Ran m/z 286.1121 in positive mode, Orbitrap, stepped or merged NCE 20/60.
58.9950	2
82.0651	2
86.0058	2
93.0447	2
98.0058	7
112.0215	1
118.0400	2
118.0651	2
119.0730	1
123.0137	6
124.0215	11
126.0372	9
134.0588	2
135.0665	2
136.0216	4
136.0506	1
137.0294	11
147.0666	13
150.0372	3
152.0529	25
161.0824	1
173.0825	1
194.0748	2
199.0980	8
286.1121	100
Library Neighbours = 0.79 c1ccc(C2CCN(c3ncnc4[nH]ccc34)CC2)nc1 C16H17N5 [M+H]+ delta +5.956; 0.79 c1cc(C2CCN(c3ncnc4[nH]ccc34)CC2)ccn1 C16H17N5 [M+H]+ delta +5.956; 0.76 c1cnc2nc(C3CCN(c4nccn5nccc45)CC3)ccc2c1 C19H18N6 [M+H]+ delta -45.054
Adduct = [M+H]+
Neutral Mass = 285.1048
Formula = C14H15N5S
Precursor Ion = C14H16N5S+
Rdbe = 10
Smiles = c1csc(C2CCN(c3ncnc4[nH]ccc34)CC2)n1
